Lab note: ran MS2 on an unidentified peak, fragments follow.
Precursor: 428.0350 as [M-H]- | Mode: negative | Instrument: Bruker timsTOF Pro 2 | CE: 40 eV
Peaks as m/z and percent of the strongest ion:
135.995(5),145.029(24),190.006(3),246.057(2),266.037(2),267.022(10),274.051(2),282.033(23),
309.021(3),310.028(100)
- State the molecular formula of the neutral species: C21H16ClNO5S
- Assigned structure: O=C1c2oc3ccccc3c(=O)c2C(c2ccc(Cl)cc2)N1C1CCS(=O)(=O)C1
- Proposed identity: 1-(4-chlorophenyl)-2-(1,1-dioxo-1lambda6-thiolan-3-yl)-1H,2H,3H,9H-chromeno[2,3-c]pyrrole-3,9-dione
